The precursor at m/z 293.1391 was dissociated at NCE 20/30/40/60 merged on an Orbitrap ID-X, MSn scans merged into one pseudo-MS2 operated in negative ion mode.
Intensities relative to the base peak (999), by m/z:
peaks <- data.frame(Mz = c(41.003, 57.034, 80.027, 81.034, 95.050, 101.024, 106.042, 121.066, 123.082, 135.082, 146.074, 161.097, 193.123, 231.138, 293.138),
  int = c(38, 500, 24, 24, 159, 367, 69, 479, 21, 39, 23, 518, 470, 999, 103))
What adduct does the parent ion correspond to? [M-H]-. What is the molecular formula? C16H22O5. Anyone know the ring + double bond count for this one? 6. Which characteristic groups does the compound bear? carboxylic acid; ketone; alcohol. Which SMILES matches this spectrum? C(C)(=O)CCCC=CC1CC(=O)CC1C(O)C=CC(=O)O. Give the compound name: (E)-4-hydroxy-4-[4-oxo-2-[(E)-6-oxohept-1-enyl]cyclopentyl]but-2-enoic acid. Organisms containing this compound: Mallotus nudiflorus, Cylindrocarpon obtusisporum.
